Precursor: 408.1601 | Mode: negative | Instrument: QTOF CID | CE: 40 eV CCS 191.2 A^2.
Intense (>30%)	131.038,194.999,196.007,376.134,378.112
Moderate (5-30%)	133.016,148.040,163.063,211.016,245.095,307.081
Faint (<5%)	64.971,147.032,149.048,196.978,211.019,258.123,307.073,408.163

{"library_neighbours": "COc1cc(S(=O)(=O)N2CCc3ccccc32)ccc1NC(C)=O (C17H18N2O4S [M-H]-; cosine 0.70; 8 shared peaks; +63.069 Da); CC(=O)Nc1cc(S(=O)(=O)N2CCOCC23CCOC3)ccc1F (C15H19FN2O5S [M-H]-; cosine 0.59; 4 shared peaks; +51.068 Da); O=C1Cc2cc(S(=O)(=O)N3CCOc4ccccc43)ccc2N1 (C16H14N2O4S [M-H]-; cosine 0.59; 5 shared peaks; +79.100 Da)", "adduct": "[M-H]-", "candidate_formulas": "C19H27N3O5S (+0.6 ppm), C19H25ClFN5O2 (-1.7 ppm), C18H30Cl2FN3O2 (-6.2 ppm), C13H25FN7O5P (+8.5 ppm); 123 CHNOPSFCl formulas within 10 ppm", "formula": "C19H27N3O5S", "groups": "amide; methoxy; sulfonamide; benzene ring; piperidine; pyrrolidine", "smiles": "COc1ccc(S(=O)(=O)N2CCCCC2C(=O)N2CCCC2)cc1NC(C)=O"}
